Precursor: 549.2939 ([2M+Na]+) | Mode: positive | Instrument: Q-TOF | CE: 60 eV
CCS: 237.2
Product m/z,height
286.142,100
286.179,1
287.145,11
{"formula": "C15H21NO3", "fragments": "286.142 C15H21NNaO3+"}
